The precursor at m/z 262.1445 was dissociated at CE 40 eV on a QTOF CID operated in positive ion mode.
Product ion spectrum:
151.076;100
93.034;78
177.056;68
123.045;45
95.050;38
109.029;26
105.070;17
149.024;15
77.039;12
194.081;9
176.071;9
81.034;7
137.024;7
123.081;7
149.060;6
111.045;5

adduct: [M+H]+
neutral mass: 261.1365
precursor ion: C15H20NO3+
fragments: 177.056 C10H9O3+, 151.076 C9H11O2+, 149.024 C8H5O3+, 123.045 C7H7O2+, 109.029 C6H5O2+, 105.070 C8H9+, 95.050 C6H7O+, 93.034 C6H5O+
diagnostic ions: 77.039 = phenyl
formula: C15H19NO3
rdbe: 7
smiles: O=C(NC1CCCC1)c1ccc2c(c1)OCCCO2
